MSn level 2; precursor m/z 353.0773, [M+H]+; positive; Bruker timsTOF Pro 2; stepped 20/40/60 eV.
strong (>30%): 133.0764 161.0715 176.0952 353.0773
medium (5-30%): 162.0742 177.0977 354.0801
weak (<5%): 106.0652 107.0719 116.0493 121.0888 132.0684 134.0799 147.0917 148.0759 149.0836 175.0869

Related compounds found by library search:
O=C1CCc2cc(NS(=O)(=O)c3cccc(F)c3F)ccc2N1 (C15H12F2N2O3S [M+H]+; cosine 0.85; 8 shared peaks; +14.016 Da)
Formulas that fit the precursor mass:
C11H17F5N2OS2 (-0.6 ppm), C16H14F2N2O3S (+2.0 ppm), C16H17O7P (-3.3 ppm), C18H21ClOS2 (-6.3 ppm); 134 CHNOPSFCl formulas within 10 ppm
Proposed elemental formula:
C16H14F2N2O3S
Identify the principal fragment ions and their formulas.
175.0869 C10H11N2O+; 149.0836 C9H11NO+; 148.0759 C9H10NO+; 133.0764 C8H9N2+; 106.0652 C7H8N+
Connectivity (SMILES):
c12cc(NS(=O)(=O)c3cc(F)cc(F)c3)ccc1N(C)C(=O)CC2
